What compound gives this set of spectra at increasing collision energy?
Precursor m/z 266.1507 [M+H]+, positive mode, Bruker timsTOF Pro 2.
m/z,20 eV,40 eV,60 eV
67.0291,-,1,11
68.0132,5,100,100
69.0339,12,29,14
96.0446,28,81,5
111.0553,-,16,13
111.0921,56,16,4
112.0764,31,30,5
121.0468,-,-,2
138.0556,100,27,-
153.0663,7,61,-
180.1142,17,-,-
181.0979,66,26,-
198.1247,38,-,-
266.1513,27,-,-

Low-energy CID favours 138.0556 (C7H8NO2+), whereas high-energy CID favours 68.0132 (C3H2NO+).
1. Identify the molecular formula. C13H19N3O3
2. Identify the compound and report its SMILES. CCc1noc(C)c1C(=O)NCCNC(=O)C1CC1
